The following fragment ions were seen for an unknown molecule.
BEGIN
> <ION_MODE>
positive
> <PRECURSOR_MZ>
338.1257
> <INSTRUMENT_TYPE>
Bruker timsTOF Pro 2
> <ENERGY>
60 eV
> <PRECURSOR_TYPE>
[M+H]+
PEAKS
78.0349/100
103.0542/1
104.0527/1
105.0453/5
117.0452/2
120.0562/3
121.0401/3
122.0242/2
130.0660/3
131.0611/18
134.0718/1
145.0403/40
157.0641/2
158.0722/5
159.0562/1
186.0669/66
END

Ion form [M+H]+; neutral M computed as 338.1257 - 1.0073 = 337.1184.
Filtering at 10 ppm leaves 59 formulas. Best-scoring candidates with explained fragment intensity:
C14H16FN5O4 -0.6 ppm, 100%
C15H20N3O4P -2.1 ppm, 100%
C16H20ClN3O3 -2.7 ppm, 100%
C17H15N5O3 +2.8 ppm, 100%
C12H16ClN9O +5.3 ppm, 100%
Tie-break: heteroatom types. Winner C17H15N5O3 (+2.8 ppm, RDBE 13); runner-up C14H16FN5O4 needs more element kinds.
Given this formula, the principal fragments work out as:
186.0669 C10H8N3O+, loss of C7H8N2O2
158.0722 C9H8N3+, loss of C8H8N2O3
145.0403 C8H5N2O+, loss of C9H11N3O2
105.0453 C6H5N2+, loss of C11H11N3O3
78.0349 C5H4N+, loss of C12H12N4O3
Candidate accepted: COC(=O)c1cnccc1NC(=O)c1cnn(-c2ccccn2)c1C, C17H15N5O3.
